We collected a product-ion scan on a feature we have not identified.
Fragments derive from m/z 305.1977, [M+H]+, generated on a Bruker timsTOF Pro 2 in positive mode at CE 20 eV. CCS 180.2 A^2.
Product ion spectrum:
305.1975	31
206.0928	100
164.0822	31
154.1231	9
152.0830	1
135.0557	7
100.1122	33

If [M+H]+ is correct, the neutral compound is 305.1977 - 1.0073 = 304.1904 Da.
Mass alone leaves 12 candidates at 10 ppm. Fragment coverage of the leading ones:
C9H24N10S -0.6 ppm, 79%
C16H24N4O2 +1.6 ppm, 100%
C14H29N2O3P -3.8 ppm, 96%
C15H29ClN2O2 -4.4 ppm, 96%
C11H25ClN8 +4.4 ppm, 100%
C16H24N4O2 or C11H25ClN8? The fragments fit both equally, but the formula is C16H24N4O2 (+1.6 ppm, RDBE 7).
The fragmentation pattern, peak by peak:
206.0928 C10H12N3O2+, loss of C6H13N
164.0822 C8H10N3O+, loss of C8H15NO
154.1231 C9H16NO+, loss of C7H9N3O
135.0557 C7H7N2O+, loss of C9H18N2O
100.1122 C6H14N+, loss of C10H11N3O2
Here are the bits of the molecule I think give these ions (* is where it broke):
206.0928 *C(=O)CCNC(=O)c1cc(C2CC2)[nH]n1
164.0822 *CNC(=O)c1cc(C2CC2)[nH]n1
154.1231 *CCC(=O)N1CCCCC1C
135.0557 *C(=O)c1cc(C2CC2)[nH]n1
Hence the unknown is CC1CCCCN1C(=O)CCNC(=O)c1cc(C2CC2)[nH]n1, corresponding to C16H24N4O2.
Note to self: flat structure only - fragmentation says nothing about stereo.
